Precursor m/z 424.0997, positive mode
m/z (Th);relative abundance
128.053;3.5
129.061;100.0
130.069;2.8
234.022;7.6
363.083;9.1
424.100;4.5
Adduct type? [M+H]+
Q: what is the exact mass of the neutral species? 423.0923
Based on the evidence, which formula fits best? C18H21N3O5S2
Annotated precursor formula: C18H22N3O5S2+
Main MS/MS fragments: 363.083 C17H19N2O3S2+; 234.022 C11H8NO3S+; 129.061 C6H11NS+
What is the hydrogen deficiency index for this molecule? 10
Identify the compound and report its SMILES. CC1(C)SCCN(S(=O)(=O)c2ccc(Oc3ccncc3)cc2)C1C(=O)NO
So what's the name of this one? Prinomastat
Instrument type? Orbitrap ID-X
CE: NCE 30%
